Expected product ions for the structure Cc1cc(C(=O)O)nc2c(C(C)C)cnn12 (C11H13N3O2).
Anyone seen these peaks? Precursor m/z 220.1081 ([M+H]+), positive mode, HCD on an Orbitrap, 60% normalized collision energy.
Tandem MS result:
[66.0335]=33,[93.0445]=37,[131.0602]=44,[132.0680]=100,[146.0712]=36 (C8H8N3+),[147.0916]=29,[158.0712]=46 (C9H8N3+),[159.0791]=98 (C9H9N3+)
